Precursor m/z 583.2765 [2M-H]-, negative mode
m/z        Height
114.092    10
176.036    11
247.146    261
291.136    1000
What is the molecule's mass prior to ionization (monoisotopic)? 292.1423. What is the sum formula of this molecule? C15H20N2O4. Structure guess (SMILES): CC1OCCN(C(=O)NCc2ccc(C(=O)O)cc2)C1C. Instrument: Bruker timsTOF Pro 2. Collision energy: 40 eV. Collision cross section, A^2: 244.8.
